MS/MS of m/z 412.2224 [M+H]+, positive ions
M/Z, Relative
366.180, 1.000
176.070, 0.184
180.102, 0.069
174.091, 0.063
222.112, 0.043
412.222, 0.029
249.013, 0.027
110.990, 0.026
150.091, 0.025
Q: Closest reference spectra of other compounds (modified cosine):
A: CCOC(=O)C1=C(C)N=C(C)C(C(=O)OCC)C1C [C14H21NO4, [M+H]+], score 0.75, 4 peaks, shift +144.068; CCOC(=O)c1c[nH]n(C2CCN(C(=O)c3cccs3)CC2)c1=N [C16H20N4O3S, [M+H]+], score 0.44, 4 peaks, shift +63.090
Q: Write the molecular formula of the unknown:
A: C23H29N3O4
Q: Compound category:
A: Indoles and derivatives
Q: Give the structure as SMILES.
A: CCOC(=O)c1c(C)[nH]c(CCC(=O)NCCc2c[nH]c3ccc(OC)cc23)c1C
Q: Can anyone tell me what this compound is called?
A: ETHYL 5-(2-{[2-(5-METHOXY-1H-INDOL-3-YL)ETHYL]CARBAMOYL}ETHYL)-2,4-DIMETHYL-1H-PYRROLE-3-CARBOXYLATE
Q: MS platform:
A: Orbitrap ID-X
Q: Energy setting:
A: NCE 20
